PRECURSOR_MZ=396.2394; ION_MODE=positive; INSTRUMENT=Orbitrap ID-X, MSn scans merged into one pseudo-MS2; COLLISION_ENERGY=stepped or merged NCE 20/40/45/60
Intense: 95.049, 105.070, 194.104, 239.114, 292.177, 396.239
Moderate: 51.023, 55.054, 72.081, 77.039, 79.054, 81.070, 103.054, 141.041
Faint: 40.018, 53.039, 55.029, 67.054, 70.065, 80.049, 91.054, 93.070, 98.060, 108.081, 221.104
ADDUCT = [M+H]+
PRECURSOR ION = C22H30N5O2+
DIAGNOSTIC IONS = 77.039 = phenyl
FORMULA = C22H29N5O2
RDBE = 11
SMILES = O=C(c1nnc(N2CCC3(CCOC3)C2)n1CCc1ccccc1)N1CCCC1
